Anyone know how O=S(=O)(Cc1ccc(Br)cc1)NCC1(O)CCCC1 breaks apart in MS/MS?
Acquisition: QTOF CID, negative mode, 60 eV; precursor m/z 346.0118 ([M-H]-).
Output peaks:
strong (>30%): 63.9621 78.9182
medium (5-30%): 91.9794 78.9737 247.9366
Ion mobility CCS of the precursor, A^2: 172.6
